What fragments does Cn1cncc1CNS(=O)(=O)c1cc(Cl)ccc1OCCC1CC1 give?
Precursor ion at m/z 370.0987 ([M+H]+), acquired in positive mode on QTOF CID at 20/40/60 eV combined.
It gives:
370.0994:100 C16H21ClN3O3S+
302.0360:3 C11H13ClN3O3S+
112.0874:51 C5H10N3+
110.0717:43 C5H8N3+
96.0564:41 C4H6N3+
95.0607:28 C5H7N2+
83.0604:30 C4H7N2+
69.0449:5 C3H5N2+
Collision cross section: 189.5
